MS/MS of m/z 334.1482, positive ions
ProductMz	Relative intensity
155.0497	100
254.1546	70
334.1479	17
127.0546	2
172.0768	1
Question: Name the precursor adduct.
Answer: [M+H]+
Question: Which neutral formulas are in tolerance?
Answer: C15H24FNO4S (-0.3 ppm), C13H18F3N5O2 (-1.0 ppm), C18H23NO3S (+3.2 ppm), C11H23F3N3O3P (-6.0 ppm); 45 CHNOPSFCl formulas within 10 ppm
Question: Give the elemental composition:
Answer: C18H23NO3S
Question: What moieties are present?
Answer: amide; sulfone; benzene ring
Question: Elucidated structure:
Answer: CCC(CC)(CNC(=O)c1ccc2ccccc2c1)S(C)(=O)=O
Question: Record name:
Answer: N-(2-ethyl-2-methanesulfonylbutyl)naphthalene-2-carboxamide
Question: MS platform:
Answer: Bruker timsTOF Pro 2
Question: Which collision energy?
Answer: 20 eV
Question: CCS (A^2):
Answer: 178.7
